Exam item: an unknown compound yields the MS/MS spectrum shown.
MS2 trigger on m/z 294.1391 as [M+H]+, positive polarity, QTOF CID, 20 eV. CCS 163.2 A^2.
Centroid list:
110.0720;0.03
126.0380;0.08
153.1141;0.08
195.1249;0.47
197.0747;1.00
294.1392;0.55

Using [M+H]+, the arithmetic 294.1391 - 1.0073 gives 293.1318 Da for M.
Of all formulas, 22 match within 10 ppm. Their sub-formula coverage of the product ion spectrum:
C10H20FN5O2S -1.2 ppm, 100%
C8H14F3N9 -2.1 ppm, 100%
C13H19N5OS +2.7 ppm, 100%
C10H17F2N5O3 +6.4 ppm, 100%
Coverage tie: C13H19N5OS and C8H14F3N9. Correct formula C13H19N5OS, mass error +2.7 ppm, RDBE 7.
Explaining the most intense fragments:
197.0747 C9H13N2OS+, loss of C4H7N3
195.1249 C9H15N4O+, loss of C4H5NS
153.1141 C7H13N4+, loss of C6H7NOS
126.0380 C6H8NS+, loss of C7H12N4O
110.0720 C5H8N3+, loss of C8H12N2OS
Portions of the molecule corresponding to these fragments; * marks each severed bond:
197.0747 *CN1CCOC(c2nc(C)cs2)C1
195.1249 *C1CN(Cc2nnc(C)n2C)CCO1
126.0380 *CC(*)c1nc(C)cs1
110.0720 *Cc1nnc(C)n1C
Verdict: 4-[(4,5-dimethyl-4H-1,2,4-triazol-3-yl)methyl]-2-(4-methyl-1,3-thiazol-2-yl)morpholine, formula C13H19N5OS, SMILES Cc1csc(C2CN(Cc3nnc(C)n3C)CCO2)n1.
